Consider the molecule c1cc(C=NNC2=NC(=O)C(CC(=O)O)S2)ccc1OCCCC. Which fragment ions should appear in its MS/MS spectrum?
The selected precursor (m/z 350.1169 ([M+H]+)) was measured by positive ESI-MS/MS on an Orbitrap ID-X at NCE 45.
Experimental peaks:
107.049 153 C7H7O+
120.044 999 C7H6NO+
121.039 125
129.011 104 C4H5N2OS+
157.006 266 C5H5N2O2S+
176.107 434 C11H14NO+
234.033 161 C10H8N3O2S+
248.049 112 C11H10N3O2S+
